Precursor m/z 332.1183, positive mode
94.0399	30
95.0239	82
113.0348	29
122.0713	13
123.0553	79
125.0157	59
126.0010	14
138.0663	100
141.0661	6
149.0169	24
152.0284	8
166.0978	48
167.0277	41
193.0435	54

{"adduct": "[M+H]+", "neutral_mass": "331.1103", "formula": "C15H17N5O2S", "precursor_ion": "C15H18N5O2S+", "smiles": "CCn1nccc1C(=O)NCCn1c(C)nc2sccc2c1=O", "instrument": "Orbitrap ID-X", "collision_energy": "NCE 60"}
